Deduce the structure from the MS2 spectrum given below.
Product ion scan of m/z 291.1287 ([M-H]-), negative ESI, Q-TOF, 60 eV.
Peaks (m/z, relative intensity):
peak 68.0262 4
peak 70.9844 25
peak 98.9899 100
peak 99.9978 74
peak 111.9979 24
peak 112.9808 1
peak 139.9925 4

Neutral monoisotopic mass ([M-H]-): 291.1287 + 1.0073 = 292.1360 Da
Candidate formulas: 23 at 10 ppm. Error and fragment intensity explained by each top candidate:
C14H20N4OS +0.7 ppm, 100%
C11H21FN4O2S -3.2 ppm, 100%
C12H25N2O2PS -5.0 ppm, 100%
C13H24O5S +5.2 ppm, 89%
C13H25ClN2OS -5.6 ppm, 98%
Tie-break: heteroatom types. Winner C14H20N4OS (+0.7 ppm, RDBE 7); runner-up C11H21FN4O2S needs more element kinds.
Observed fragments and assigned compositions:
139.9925 C4H2N3OS-, loss of C10H17N
111.9979 C3H2N3S-, loss of C11H17NO
99.9978 C2H2N3S-, loss of C12H17NO
70.9844 C2HNS-, loss of C12H18N3O
68.0262 C2H2N3-, loss of C12H17NOS
Substructures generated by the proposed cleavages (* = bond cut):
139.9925 *C(=O)CSc1nnc[nH]1
111.9979 *CSc1nnc[nH]1
99.9978 *Sc1nnc[nH]1
68.0262 *c1nnc[nH]1
Candidate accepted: C(=O)(CSc1nnc[nH]1)NC12CC3CC(CC(C3)C1)C2, C14H20N4OS.
Stereochemistry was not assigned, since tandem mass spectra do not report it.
